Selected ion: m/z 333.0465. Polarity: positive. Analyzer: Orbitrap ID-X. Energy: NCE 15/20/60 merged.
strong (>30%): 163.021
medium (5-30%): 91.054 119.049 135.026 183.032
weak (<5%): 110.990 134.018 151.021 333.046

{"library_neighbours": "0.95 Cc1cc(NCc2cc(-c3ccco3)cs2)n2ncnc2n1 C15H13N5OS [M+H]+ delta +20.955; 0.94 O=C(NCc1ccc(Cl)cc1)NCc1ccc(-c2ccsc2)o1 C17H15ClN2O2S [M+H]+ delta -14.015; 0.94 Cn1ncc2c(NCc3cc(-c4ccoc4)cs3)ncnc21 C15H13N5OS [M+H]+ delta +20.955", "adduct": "[M+H]+", "formula": "C16H13ClN2O2S", "smiles": "O=C(NCc1cc(-c2ccco2)cs1)Nc1ccccc1Cl"}
